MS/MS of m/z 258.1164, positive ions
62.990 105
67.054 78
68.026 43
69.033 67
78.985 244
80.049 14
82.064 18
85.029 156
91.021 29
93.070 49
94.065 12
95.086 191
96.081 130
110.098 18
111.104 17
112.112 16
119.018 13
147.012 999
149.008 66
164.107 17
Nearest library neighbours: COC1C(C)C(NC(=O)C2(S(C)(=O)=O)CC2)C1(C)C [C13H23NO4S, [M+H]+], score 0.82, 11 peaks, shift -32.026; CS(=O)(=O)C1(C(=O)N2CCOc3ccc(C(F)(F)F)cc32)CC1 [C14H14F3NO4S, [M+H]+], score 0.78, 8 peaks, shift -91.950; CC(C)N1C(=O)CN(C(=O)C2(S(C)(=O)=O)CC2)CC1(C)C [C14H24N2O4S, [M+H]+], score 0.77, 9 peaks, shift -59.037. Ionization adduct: [M+H-CH3OH]+. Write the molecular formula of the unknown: C13H23NO4S. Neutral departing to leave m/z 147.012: C7H13N. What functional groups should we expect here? amide; sulfone; methoxy; piperidine. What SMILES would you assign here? COC1CCN(C(=O)C2(S(C)(=O)=O)CC2)CC1(C)C. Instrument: Bruker timsTOF Pro 2. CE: 40 eV. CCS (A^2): 154.8.
